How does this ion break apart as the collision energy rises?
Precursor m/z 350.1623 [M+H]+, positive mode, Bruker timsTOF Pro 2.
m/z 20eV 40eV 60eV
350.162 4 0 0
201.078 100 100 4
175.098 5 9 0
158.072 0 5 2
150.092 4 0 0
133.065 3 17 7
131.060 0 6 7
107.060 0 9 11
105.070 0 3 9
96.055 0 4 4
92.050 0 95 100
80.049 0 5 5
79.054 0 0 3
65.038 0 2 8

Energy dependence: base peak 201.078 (C10H9N4O+) at low CE -> 92.050 (C6H6N+) at high CE.
FRAGMENTS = 201.078 C10H9N4O+, 133.065 C9H9O+, 92.050 C6H6N+
FORMULA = C19H19N5O2
SMILES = c1ccnc(Cn2nccc2NC(=O)NC2c3ccccc3CC2O)c1
